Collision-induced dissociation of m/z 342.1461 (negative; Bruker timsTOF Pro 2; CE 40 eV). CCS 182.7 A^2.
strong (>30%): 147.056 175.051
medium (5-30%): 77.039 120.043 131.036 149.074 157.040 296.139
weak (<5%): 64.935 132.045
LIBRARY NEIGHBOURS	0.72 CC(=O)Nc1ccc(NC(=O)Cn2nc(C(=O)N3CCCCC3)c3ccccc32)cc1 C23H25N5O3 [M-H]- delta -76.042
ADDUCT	[M+HCOO]-
FORMULA	C17H19N3O2
PRECURSOR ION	C18H20N3O4-
SMILES	CC(NC(=O)NCc1cccc(C(N)=O)c1)c1ccccc1
